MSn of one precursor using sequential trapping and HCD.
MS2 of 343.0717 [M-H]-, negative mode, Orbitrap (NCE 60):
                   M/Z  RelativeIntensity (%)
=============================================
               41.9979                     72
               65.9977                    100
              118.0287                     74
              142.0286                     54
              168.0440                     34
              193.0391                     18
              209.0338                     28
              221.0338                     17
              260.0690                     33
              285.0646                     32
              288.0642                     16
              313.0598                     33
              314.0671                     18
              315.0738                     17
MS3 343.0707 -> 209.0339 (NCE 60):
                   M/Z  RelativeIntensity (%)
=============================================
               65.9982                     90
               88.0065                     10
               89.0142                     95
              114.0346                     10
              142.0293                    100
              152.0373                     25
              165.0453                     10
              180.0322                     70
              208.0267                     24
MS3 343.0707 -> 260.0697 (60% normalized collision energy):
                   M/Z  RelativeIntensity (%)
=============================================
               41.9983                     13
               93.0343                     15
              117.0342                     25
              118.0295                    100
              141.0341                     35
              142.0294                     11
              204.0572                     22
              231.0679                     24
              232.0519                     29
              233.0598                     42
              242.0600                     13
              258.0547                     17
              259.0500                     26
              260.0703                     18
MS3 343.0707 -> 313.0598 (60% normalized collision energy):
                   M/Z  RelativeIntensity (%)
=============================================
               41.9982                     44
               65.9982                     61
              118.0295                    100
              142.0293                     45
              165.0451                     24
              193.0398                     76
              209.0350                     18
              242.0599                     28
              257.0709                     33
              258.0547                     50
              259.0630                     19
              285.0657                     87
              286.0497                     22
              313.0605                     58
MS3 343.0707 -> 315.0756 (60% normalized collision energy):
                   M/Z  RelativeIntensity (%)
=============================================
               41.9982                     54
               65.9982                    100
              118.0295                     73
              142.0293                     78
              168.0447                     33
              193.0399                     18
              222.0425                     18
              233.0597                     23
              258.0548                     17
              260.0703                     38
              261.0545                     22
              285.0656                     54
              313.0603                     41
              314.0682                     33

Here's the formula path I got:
C20H11N2O4- -(C3HNO2)-> C17H10NO2-
C20H11N2O4- -(CH2O)-> C19H9N2O3-
C20H11N2O4- -(CO)-> C19H11N2O3-
1. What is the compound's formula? C20H12N2O4
2. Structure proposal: N#Cc1c(-c2ccc3c(c2)OCO3)c2c([nH]c1=O)-c1ccccc1OC2
